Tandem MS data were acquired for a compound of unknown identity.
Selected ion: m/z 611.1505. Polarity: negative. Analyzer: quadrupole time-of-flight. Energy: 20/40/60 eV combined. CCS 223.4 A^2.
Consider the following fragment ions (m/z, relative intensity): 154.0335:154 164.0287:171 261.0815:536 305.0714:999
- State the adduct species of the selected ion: [2M-H]-
- Predicted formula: C13H14N4O3S
- What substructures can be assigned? carboxylic acid, amide, pyrrolidine, pyrazole, thiazole
- SMILES: C1(C(=O)O)CCCN1C(=O)c1cnc(-c2cnn(C)c2)s1
